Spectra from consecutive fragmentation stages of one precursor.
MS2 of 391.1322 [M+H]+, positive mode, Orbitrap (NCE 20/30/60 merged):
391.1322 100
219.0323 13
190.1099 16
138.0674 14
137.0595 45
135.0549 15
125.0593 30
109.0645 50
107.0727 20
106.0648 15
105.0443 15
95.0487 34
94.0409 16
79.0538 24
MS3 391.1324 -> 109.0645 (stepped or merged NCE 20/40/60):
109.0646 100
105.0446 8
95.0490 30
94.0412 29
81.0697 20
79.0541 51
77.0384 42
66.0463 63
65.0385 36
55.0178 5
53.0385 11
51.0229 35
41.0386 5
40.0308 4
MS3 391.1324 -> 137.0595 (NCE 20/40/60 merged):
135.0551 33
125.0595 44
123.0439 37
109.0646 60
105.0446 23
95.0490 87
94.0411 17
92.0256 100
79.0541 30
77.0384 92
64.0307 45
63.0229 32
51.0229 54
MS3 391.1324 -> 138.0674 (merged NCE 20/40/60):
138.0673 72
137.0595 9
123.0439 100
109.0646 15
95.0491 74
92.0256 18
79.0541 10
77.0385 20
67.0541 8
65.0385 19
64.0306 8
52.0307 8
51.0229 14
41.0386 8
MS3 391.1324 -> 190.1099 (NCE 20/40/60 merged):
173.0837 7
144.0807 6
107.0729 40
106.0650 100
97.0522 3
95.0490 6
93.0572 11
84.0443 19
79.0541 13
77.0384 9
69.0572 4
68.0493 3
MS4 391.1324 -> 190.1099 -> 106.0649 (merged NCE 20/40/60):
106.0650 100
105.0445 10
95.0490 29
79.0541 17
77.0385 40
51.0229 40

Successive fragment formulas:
C19H23N2O5S+ -(C12H14N2O4S)-> C7H9O+
C19H23N2O5S+ -(C11H14N2O3S)-> C8H9O2+
C19H23N2O5S+ -(C11H13N2O3S)-> C8H10O2+
C19H23N2O5S+ -(C8H9O4S)-> C11H14N2O+ -(C4H6NO)-> C7H8N+
{"formula": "C19H22N2O5S", "smiles": "COc1ccc(OC)c(S(=O)(=O)NCC2CC(=O)N(c3ccccc3)C2)c1"}
